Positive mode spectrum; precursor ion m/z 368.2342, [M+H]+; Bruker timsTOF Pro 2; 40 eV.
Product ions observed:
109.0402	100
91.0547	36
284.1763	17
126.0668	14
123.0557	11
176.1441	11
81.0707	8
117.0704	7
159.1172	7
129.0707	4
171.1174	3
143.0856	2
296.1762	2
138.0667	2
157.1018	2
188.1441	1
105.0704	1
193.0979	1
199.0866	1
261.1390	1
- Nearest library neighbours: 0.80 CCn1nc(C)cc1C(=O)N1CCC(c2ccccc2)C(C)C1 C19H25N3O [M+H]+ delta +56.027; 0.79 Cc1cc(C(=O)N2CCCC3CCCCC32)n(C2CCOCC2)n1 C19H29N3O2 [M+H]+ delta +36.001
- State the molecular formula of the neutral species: C22H29N3O2
- Formula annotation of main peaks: 284.1763 C17H22N3O+; 126.0668 C5H8N3O+; 123.0557 C6H7N2O+; 109.0402 C5H5N2O+; 91.0547 C7H7+
- Diagnostic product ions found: 91.0547 = benzyl/tropylium
- Compound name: 3-methyl-1-(oxan-4-yl)-N-[(2-phenylcyclopentyl)methyl]-1H-pyrazole-5-carboxamide
- Which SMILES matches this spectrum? C1CCC(c2ccccc2)C1CNC(=O)c1cc(C)nn1C1CCOCC1
